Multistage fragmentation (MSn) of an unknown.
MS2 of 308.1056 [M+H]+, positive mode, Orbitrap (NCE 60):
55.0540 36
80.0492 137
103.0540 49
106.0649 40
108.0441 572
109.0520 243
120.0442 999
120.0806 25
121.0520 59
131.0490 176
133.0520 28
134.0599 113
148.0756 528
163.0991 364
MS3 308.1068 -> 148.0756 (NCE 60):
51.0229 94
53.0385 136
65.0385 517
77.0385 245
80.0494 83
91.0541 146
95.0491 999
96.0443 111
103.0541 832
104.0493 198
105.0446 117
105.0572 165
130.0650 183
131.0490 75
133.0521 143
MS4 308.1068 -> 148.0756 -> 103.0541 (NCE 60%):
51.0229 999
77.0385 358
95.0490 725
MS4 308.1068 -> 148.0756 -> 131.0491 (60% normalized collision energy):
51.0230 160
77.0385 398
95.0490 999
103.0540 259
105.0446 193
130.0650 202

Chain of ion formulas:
C14H18N3O3S+ -(C5H8N2O2S)-> C9H10NO+ -(CH3NO)-> C8H7+
C14H18N3O3S+ -(C5H8N2O2S)-> C9H10NO+ -(H3N)-> C9H7O+
1. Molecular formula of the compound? C14H17N3O3S
2. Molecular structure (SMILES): CCC1CN(S(=O)(=O)c2cn(C)cn2)c2ccccc2O1
